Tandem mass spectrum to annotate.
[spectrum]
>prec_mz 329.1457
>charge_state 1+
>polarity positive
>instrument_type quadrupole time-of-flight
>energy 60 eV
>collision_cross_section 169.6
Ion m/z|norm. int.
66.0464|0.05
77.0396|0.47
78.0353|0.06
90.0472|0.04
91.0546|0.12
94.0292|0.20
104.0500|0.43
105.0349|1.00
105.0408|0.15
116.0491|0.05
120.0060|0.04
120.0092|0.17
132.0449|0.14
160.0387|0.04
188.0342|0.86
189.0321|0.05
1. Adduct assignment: [M+Na]+
2. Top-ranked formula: C16H22N2O4
3. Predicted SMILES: C(OC(C)C(=O)N1CCNC(=O)CC1)c1cccc(OC)c1
